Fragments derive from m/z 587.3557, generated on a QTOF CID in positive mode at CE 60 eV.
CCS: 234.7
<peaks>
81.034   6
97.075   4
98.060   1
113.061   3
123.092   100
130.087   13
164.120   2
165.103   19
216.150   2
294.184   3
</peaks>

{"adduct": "[2M+H]+", "formula": "C15H23N3O3", "fragments": "165.103 C9H13N2O+, 130.087 C6H12NO2+, 123.092 C7H11N2+, 97.075 C5H9N2+, 81.034 C5H5O+", "name": "methyl 1-{[3-(3,5-dimethyl-1H-pyrazol-4-yl)butanamido]methyl}cyclopropane-1-carboxylate", "smiles": "COC(=O)C1(CNC(=O)CC(C)c2c(C)n[nH]c2C)CC1"}
